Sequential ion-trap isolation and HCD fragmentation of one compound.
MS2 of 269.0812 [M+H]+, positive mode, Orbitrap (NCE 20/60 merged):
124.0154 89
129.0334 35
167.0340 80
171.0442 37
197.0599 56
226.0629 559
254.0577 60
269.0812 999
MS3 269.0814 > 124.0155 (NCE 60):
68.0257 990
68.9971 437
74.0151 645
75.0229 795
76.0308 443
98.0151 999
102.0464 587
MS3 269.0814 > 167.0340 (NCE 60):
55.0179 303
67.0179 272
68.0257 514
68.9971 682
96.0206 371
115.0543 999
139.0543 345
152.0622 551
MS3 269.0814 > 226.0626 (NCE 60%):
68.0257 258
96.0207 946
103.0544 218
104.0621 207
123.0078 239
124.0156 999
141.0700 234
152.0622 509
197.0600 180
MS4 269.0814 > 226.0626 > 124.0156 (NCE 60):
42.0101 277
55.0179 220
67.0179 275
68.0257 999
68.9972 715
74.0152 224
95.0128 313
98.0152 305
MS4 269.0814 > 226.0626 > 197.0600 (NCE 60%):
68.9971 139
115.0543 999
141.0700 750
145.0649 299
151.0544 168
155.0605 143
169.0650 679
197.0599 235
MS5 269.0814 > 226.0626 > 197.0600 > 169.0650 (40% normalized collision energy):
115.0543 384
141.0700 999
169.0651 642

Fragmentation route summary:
C16H13O4+ -(C2H3O)-> C14H10O3+ -(CHO)-> C13H9O2+ -(CO)-> C12H9O+
Formula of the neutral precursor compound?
C16H12O4
Name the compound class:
Phenylpropanoids and polyketides > Flavonoids > O-methylated flavonoids
Report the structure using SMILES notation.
COc1cc(O)c2c(=O)cc(-c3ccccc3)oc2c1
Library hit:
Tectochrysin
